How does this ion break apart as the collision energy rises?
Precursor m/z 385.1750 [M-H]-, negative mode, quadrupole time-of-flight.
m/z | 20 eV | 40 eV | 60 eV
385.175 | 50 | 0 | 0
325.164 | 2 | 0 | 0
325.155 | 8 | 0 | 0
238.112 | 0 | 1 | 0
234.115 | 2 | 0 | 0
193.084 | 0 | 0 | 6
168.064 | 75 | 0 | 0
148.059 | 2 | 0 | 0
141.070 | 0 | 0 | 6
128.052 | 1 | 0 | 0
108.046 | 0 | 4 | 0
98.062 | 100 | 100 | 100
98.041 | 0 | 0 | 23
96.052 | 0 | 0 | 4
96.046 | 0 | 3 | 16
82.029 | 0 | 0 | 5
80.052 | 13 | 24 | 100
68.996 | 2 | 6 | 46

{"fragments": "168.064 C6H9F3NO-, 98.062 C5H8NO-, 96.046 C5H6NO-, 68.996 CF3-", "formula": "C19H25F3N2O3", "name": "3-methyl-N-[(4-phenyloxan-4-yl)methyl]-2-(trifluoromethyl)morpholine-4-carboxamide", "smiles": "CC1C(C(F)(F)F)OCCN1C(=O)NCC1(c2ccccc2)CCOCC1"}
